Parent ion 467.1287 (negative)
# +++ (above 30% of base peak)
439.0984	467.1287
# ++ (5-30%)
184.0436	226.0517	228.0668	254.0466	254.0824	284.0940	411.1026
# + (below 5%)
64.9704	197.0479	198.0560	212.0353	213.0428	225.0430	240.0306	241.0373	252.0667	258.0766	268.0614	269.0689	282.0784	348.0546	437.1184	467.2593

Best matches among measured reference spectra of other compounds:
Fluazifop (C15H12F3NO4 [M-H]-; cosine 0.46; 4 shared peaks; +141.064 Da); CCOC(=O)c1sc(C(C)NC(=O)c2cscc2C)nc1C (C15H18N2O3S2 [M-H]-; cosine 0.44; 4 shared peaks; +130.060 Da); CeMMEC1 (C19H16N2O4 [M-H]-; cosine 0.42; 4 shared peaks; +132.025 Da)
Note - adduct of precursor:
[M-H]-
Composition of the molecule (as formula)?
C24H24N2O6S
Annotated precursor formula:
C24H23N2O6S-
Major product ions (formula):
439.0984 C22H19N2O6S-; 254.0466 C14H8NO4-; 226.0517 C13H8NO3-
What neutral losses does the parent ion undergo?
C2H4 (ethylene) to 439.0984
What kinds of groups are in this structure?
amide; methoxy; sulfonamide; benzene ring
Structure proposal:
COc1ccc(C(=O)Nc2ccc3c(c2)OCCO3)cc1S(=O)(=O)N(C)Cc1ccccc1
Known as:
3-[benzyl(methyl)sulfamoyl]-N-(2,3-dihydro-1,4-benzodioxin-6-yl)-4-methoxybenzamide
Instrument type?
Bruker timsTOF Pro 2
Energy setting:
stepped 20/40/60 eV
CCS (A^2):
219.9
